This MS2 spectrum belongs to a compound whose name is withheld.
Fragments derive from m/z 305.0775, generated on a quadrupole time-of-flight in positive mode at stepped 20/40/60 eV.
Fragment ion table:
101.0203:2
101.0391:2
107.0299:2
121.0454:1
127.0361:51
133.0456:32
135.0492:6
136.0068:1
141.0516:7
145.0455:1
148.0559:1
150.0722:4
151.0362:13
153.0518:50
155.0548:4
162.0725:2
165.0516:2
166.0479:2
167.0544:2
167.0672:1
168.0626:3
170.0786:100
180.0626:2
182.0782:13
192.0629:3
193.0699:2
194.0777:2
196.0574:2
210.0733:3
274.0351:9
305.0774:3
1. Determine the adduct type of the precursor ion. [M+H]+
2. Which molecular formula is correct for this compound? C12H14F2N2O3S
3. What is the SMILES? CNS(=O)(=O)CC(=O)NC1CC1c1cccc(F)c1F
